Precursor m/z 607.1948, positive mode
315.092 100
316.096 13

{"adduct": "[2M+Na]+", "formula": "C15H14F2N2O2", "precursor_ion": "C30H28F4N4NaO4+", "instrument": "Bruker timsTOF Pro 2", "collision_energy": "40 eV", "ccs": "242.8"}
